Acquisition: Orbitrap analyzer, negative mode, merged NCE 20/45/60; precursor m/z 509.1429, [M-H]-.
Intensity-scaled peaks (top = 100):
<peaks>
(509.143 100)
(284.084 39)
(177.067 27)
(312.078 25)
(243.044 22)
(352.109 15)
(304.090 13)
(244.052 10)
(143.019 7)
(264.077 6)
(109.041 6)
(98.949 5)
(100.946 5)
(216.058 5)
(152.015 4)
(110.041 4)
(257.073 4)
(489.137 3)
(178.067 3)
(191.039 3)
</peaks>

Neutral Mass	510.1515
Fragments	304.090 C18H11FN3O-, 284.084 C15H11FN3O2-, 177.067 C9H9N2O2-
Formula	C26H21F3N4O4
Rdbe	17
Smiles	O=C(Nc1cc(Oc2cc(F)c(NC(=O)C3(C(=O)Nc4ccc(F)cc4)CC3)cc2F)ccn1)C1CC1
Name	Altiratinib
